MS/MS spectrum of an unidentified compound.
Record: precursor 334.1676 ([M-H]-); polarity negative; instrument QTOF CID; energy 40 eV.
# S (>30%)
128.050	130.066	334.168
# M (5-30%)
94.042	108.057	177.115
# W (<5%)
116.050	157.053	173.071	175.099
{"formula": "C19H21N5O", "smiles": "O=C(Cc1c[nH]c2ccccc12)NC1CCCN(c2ncccn2)C1"}
